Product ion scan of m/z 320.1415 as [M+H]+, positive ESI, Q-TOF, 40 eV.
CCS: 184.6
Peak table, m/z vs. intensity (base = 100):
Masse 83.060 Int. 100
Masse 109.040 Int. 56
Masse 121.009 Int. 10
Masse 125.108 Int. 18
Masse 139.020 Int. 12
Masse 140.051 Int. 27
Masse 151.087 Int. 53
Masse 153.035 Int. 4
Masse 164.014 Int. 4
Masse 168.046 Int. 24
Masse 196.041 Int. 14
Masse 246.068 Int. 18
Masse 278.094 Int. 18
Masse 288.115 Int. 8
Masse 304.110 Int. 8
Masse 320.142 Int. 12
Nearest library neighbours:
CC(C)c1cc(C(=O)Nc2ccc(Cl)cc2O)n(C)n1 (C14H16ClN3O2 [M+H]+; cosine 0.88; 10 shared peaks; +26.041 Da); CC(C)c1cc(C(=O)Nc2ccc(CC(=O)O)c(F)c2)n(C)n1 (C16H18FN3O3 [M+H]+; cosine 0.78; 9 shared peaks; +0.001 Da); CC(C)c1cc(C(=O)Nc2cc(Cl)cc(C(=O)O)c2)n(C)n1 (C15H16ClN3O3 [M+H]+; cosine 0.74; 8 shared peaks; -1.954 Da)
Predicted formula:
C16H18FN3O3
Notes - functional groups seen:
ester; amide; methoxy; benzene ring; pyrazole; aryl fluoride
Can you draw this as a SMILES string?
COC(=O)c1ccc(NC(=O)c2cc(C(C)C)nn2C)cc1F
